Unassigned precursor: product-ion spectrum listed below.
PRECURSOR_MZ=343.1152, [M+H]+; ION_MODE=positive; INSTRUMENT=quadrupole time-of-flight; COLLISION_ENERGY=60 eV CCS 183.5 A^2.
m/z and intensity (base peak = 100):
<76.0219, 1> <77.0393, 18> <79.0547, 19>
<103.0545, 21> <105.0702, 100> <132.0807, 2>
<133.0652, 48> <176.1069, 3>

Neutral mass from [M+H]+: 343.1152 - 1.0073 = 342.1079 Da.
Elemental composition C15H22N2O3S2 (+2.2 ppm, RDBE 6), picked from 85 formulas within 10 ppm.
Diagnostic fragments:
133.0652 C9H9O+, loss of C6H14N2O2S2
105.0702 C8H9+, loss of C7H14N2O3S2
103.0545 C8H7+, loss of C7H16N2O3S2
77.0393 C6H5+, loss of C9H18N2O3S2; phenyl
Substructure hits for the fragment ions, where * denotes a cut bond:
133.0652 *C(=O)c1cc(C)cc(C)c1
105.0702 *c1cc(C)cc(C)c1
103.0545 *c1cc(C)cc(C)c1
Structure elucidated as Cc1cc(C)cc(C(=O)NCCS(=O)(=O)N2CCSCC2)c1; its formula is C15H22N2O3S2.
